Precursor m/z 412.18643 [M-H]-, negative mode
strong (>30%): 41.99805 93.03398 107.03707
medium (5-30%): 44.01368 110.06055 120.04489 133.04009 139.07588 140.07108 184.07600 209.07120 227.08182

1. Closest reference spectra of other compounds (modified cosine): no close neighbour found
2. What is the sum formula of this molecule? C22H27N3O5
3. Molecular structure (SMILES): NC(=O)c1ccccc1Oc1ccc(NC(=O)NC(CCO)C2CCOCC2)cc1
4. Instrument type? Orbitrap ID-X
5. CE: NCE 60%
